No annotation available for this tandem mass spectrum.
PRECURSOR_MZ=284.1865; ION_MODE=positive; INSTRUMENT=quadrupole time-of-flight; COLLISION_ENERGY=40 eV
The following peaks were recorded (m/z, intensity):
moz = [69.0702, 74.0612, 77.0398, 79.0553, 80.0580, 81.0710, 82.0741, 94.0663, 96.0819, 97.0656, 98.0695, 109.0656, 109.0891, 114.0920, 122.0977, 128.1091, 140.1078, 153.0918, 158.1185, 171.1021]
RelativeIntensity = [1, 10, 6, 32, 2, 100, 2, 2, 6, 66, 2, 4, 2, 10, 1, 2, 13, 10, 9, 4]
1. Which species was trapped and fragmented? [M+H]+
2. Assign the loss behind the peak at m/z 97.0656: C9H17NO3
3. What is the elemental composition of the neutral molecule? C15H25NO4
4. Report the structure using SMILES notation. O=C(C1CCC(O)CC1)N1CCOC2(CCCOC2)C1
5. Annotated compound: 4-{1,8-dioxa-4-azaspiro[5.5]undecane-4-carbonyl}cyclohexan-1-ol
